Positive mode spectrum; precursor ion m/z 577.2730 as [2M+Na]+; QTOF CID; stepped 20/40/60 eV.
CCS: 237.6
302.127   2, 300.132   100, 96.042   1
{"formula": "C14H19N3O3", "groups": "amide", "smiles": "Cc1noc(COC2CN(C(=O)C3CC=CCC3)C2)n1"}
